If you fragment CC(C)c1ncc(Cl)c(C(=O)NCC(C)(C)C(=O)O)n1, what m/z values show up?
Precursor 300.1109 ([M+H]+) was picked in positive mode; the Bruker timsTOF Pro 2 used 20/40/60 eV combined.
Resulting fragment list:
mz,intensity
254.106,100
236.095,38
282.101,28
112.991,26
155.038,25
212.059,12
300.111,10
85.980,10
182.049,8
221.072,5
220.065,3
206.048,2
183.033,2
